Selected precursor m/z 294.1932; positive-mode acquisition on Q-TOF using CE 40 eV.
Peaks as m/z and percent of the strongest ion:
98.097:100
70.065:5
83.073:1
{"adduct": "[M+H]+", "formula": "C14H23N5O2", "smiles": "CCN(CC(=O)N1CC(OC)C(c2c[nH]nn2)C1)C1CC1"}
